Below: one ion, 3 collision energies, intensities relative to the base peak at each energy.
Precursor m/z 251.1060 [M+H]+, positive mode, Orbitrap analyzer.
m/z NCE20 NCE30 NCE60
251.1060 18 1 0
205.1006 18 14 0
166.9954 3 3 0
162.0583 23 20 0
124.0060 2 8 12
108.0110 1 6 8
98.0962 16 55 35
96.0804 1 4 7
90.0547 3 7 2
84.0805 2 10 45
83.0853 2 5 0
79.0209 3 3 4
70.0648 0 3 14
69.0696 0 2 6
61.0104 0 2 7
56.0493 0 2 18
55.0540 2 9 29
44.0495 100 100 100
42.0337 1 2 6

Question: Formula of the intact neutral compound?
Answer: C9H18N2O4S
Question: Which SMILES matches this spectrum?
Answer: CC1CCCCN1S(=O)(=O)N(C)CC(=O)O
